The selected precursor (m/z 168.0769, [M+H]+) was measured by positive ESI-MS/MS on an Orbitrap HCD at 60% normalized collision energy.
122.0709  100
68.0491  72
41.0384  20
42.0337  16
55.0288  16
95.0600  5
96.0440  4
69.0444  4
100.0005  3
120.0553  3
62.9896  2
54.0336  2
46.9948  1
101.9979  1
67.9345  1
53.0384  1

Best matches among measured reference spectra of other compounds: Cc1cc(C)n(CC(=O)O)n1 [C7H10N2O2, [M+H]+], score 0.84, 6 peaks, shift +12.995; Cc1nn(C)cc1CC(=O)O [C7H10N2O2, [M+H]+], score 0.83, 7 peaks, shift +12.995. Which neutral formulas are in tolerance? C7H9N3O2 (+0.9 ppm). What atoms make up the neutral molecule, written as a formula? C7H9N3O2. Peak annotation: 122.0709 C6H8N3+, 95.0600 C5H7N2+, 41.0384 C3H5+. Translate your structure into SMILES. O=C(O)C1CCCn2ncnc21.
